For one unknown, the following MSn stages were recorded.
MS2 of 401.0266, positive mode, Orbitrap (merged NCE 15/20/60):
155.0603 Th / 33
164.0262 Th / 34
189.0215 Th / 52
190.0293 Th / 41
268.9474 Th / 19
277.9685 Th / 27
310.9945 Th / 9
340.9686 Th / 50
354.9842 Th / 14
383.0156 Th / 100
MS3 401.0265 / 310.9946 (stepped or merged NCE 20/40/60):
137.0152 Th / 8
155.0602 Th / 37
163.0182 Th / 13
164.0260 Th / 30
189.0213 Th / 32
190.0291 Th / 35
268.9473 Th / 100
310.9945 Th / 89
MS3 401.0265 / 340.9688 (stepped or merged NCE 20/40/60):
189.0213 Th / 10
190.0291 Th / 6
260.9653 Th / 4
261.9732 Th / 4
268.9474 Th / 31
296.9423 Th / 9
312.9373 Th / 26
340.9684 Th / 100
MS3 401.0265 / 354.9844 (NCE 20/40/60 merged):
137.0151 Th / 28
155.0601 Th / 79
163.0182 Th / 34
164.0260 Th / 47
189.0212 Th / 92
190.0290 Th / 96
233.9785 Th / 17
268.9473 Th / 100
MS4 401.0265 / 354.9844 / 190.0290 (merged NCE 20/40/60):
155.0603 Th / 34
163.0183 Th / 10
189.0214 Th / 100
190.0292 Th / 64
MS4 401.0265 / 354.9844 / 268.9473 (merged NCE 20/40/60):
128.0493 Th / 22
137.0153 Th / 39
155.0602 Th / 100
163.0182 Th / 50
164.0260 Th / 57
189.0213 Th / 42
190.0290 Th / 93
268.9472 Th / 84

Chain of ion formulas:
C16H19BrClN2O3+, minus C3H6O3 gives C13H13BrClN2+
C16H19BrClN2O3+, minus C3H8O gives C13H11BrClN2O2+
C16H19BrClN2O3+, minus C2H6O gives C14H13BrClN2O2+, minus C4H6O2 gives C10H7BrClN2+
{"adduct": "[M+H]+", "formula": "C16H18BrClN2O3", "smiles": "C(C)OC(=O)c1nc(Br)n(C(C)C)c1C(O)c1ccc(Cl)cc1"}
